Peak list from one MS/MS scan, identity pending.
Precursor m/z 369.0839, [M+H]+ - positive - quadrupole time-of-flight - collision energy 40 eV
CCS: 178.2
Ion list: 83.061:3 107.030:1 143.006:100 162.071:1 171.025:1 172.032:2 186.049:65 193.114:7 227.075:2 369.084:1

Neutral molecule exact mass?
368.0762
Precursor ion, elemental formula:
C17H19ClFN2O2S+
Which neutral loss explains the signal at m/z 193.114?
C6H5ClO2S
Which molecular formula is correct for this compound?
C17H18ClFN2O2S
Candidate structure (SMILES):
O=S(=O)(c1ccccc1)N1CCN(Cc2c(F)cccc2Cl)CC1
Q: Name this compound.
1-(benzenesulfonyl)-4-[(2-chloro-6-fluorophenyl)methyl]piperazine
